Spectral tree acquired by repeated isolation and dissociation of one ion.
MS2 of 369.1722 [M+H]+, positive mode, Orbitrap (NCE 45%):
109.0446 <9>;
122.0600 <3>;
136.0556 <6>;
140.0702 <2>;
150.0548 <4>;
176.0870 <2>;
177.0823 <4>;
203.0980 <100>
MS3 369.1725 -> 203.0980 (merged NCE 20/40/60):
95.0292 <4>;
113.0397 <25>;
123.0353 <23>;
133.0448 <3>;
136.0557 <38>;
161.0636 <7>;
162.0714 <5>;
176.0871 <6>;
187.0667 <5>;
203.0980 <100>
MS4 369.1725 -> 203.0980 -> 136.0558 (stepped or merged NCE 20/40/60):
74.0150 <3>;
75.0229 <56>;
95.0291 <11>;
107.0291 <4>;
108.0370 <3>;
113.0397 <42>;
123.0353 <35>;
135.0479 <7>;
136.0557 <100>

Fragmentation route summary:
C20H22FN4O2+ -(C8H10N2O2)-> C12H12FN2+
Q: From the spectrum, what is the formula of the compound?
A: C20H21FN4O2
Q: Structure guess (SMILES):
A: Cc1c(C(C)NC(=O)c2onc3c2CCCC3)cnn1-c1ccc(F)cc1
